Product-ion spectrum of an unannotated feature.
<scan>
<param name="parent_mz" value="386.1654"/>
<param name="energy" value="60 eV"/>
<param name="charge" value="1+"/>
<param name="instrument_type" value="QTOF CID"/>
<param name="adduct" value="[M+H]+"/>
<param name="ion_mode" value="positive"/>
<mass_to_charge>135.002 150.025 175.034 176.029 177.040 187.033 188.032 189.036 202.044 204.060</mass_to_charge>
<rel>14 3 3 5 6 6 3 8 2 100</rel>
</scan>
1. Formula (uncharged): C19H23N5O2S
2. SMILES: O=C(NC1CN(C(=O)C2CCCN2c2ncnc3sccc23)C1)C1CCC1
